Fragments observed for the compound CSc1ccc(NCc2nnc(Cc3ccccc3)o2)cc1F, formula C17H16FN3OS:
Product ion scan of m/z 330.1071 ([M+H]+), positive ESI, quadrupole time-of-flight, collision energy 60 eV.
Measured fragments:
91.0549 ... 40
122.0406 ... 11 C7H5FN+
123.0480 ... 7 C7H6FN+
127.0017 ... 6 C6H4FS+
142.0254 ... 6 C7H7FS+
154.0129 ... 22 C7H5FNS+
155.0205 ... 100 C7H6FNS+
170.0440 ... 26 C8H9FNS+
Collision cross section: 179.6
